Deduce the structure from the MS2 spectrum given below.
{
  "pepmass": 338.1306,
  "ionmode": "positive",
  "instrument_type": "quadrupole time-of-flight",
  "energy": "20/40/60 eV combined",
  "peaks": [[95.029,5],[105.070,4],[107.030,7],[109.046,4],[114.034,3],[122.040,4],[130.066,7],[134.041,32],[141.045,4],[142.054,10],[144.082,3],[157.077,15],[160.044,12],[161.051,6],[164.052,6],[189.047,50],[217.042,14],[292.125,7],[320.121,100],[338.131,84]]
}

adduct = [M+H]+
formula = C19H16FN3O2
smiles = Cc1cccc(C)c1NC(=O)c1nn(-c2ccc(F)cc2)ccc1=O
